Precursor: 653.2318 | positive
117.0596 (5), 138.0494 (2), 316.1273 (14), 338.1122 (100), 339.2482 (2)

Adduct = [2M+Na]+
Formula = C16H17N3O4
Precursor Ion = C32H34N6NaO8+
Smiles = Cn1nc(CC(=O)N2CCCC2C(=O)O)c2ccccc2c1=O
Instrument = Bruker timsTOF Pro 2
Collision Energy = 20/40/60 eV combined
Ccs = 234.4
